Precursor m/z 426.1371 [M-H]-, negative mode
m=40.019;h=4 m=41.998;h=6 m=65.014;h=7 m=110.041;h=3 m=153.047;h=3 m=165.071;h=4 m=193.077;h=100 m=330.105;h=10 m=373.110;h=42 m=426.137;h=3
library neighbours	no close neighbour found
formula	C24H18FN5O2
fragments	373.110 C21H14FN4O2-, 330.105 C20H13FN3O-, 193.077 C13H9N2-
diagnostic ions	41.998 = cyanate
smiles	O=C(N)c1cc(NC(=O)c2cn(CCC#N)nc2-c2cccc3ccccc23)ccc1F
instrument	Orbitrap ID-X, MSn scans merged into one pseudo-MS2
collision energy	merged NCE 20/30/40/60
